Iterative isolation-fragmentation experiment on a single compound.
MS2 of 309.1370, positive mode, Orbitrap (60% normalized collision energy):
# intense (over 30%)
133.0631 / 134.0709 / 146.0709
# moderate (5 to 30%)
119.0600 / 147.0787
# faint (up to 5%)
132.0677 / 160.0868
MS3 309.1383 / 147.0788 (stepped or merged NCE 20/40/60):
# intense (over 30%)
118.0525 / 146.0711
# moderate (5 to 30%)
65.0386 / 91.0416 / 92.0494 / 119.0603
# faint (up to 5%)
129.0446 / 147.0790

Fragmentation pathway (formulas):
C14H21N4O2S+, minus C6H12NO2S gives C8H9N3+
Q: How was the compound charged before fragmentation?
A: [M+H]+
Q: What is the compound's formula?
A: C14H20N4O2S
Q: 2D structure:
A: CCCS(=O)(=O)N1CCN(c2nc3ccccc3[nH]2)CC1
